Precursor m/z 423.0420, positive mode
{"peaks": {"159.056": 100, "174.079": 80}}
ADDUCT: [M+H]+
CANDIDATE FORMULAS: C18H15ClN2O6S (+1.9 ppm), C19H8ClFN6O3 (+4.0 ppm), C24H8ClFN4O (-5.6 ppm); 338 CHNOPSFCl formulas within 10 ppm
FORMULA: C18H15ClN2O6S
GROUPS: carboxylic acid, methoxy, aniline nitrogen, sulfonamide, benzene ring, pyridine, aryl chloride
SMILES: COc1ccc(NS(=O)(=O)c2ccc(OCC(=O)O)c(Cl)c2)c2ncccc12
NAME: 2-{2-chloro-4-[(5-methoxyquinolin-8-yl)sulfamoyl]phenoxy}acetic acid
INSTRUMENT: Bruker timsTOF Pro 2
COLLISION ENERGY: 40 eV
CCS: 188.7
